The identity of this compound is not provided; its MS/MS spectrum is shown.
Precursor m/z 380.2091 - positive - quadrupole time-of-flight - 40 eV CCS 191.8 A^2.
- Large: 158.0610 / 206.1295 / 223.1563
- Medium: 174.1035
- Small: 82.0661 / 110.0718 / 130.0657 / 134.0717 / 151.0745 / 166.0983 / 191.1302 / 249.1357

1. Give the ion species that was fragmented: [M+H]+
2. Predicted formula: C21H25N5O2
3. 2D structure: c12ccccc1c(C(=O)NCC1CC(OC)CN1c1cc(C)ncn1)c(C)[nH]2
